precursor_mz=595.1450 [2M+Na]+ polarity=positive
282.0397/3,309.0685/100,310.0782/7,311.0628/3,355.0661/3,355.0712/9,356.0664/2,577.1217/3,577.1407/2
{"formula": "C15H14N2O2S", "name": "5-methyl-N-(2-oxo-1,2,3,4-tetrahydroquinolin-6-yl)thiophene-2-carboxamide", "smiles": "Cc1ccc(C(=O)Nc2ccc3c(c2)CCC(=O)N3)s1", "instrument": "Bruker timsTOF Pro 2", "collision_energy": "20 eV", "ccs": "235.0"}
